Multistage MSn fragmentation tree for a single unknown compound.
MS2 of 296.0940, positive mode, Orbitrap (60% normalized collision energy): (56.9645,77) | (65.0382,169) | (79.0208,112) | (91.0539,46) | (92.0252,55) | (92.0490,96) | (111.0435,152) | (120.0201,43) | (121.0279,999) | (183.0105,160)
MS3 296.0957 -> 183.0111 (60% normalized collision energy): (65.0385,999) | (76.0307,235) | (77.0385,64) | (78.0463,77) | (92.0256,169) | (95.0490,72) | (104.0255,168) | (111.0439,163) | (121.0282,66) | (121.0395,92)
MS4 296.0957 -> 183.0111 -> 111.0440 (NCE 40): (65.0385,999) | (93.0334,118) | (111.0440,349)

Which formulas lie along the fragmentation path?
C14H18NO4S+ -(C6H11NO)-> C8H7O3S+ -(C2OS)-> C6H7O2+
In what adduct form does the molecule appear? [M+H]+. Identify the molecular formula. C14H17NO4S. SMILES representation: CS(=O)(=O)c1ccc(C(=O)N2CCOCC23CC3)cc1.
